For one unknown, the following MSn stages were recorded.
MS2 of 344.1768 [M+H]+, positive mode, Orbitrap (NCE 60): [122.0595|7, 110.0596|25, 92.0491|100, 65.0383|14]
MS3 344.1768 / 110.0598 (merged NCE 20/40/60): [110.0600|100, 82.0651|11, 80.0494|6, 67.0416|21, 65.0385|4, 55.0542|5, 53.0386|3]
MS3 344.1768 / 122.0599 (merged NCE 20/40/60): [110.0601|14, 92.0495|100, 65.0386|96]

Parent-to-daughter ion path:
C19H23FN3O2+, minus C13H15FN2O gives C6H8NO+
C19H23FN3O2+, minus C12H15FN2O gives C7H8NO+
1. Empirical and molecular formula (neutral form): C19H22FN3O2
2. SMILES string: COc1cc(C)cnc1C(=O)N1CCN(c2cccc(F)c2)CC1C
